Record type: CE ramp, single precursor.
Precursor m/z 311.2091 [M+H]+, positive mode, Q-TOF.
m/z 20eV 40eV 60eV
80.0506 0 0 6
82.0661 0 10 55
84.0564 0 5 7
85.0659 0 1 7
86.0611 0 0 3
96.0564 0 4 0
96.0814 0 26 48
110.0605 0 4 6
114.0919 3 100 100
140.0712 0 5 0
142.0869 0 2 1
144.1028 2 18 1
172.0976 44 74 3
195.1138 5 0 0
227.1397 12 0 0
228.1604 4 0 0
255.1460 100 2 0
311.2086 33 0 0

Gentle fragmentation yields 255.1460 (C11H19N4O3+) as the main ion, while stronger fragmentation makes 114.0919 (C6H12NO+) the main ion.
Question: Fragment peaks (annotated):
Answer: 255.1460 C11H19N4O3+, 172.0976 C8H14NO3+, 144.1028 C7H14NO2+, 114.0919 C6H12NO+, 96.0814 C6H10N+, 82.0661 C5H8N+
Question: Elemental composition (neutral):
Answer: C15H26N4O3
Question: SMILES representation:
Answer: COCC1(C(=O)OC(C)(C)C)CCCN1Cc1cnnn1C
